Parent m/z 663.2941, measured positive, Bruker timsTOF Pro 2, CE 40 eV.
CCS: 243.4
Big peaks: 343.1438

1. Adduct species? [2M+Na]+
2. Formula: C17H21FN2O3
